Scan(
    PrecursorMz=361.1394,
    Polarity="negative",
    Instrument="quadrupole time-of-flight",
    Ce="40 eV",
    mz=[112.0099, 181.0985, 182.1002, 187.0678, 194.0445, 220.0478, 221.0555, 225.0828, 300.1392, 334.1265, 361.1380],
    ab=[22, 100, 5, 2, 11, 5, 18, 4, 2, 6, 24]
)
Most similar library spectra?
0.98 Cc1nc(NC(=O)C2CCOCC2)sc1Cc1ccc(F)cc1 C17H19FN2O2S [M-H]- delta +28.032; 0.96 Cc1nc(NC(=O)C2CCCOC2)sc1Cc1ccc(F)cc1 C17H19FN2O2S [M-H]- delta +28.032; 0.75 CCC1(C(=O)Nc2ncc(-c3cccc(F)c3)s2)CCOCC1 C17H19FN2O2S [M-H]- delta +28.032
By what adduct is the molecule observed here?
[M-H]-
Which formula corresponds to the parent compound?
C19H23FN2O2S
From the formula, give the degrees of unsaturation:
9
Functional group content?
amide, benzene ring, thiazole, aryl fluoride
Suggested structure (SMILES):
Cc1nc(NC(=O)C2CC(C)OC(C)C2)sc1Cc1ccc(F)cc1
